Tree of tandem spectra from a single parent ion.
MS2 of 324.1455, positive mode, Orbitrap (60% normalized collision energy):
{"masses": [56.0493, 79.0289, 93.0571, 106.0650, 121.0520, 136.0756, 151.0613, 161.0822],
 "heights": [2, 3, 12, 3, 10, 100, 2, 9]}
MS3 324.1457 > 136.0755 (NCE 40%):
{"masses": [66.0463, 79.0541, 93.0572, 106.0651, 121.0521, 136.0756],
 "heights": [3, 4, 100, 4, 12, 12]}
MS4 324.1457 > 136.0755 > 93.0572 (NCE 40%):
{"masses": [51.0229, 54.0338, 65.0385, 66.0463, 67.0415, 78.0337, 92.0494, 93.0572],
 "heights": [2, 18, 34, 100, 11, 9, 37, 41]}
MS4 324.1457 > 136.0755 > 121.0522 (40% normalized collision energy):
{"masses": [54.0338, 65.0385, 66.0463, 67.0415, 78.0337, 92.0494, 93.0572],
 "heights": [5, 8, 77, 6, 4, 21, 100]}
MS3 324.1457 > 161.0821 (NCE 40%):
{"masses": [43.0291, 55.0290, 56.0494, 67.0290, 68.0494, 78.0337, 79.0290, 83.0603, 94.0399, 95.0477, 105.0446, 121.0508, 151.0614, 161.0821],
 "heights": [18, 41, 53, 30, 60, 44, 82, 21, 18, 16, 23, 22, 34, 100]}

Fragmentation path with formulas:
C17H18N5O2+ -(C9H8N4O)-> C8H10NO+ -(C2H3O)-> C6H7N+
C17H18N5O2+ -(C9H8N4O)-> C8H10NO+ -(CH3)-> C7H7NO+
C17H18N5O2+ -(C9H9NO2)-> C8H9N4+
1. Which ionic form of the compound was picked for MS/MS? [M+H]+
2. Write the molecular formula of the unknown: C17H17N5O2
3. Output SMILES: N(C(=O)c1ccc2nnc(C3CC3)n2n1)c1ccc(OC)cc1C
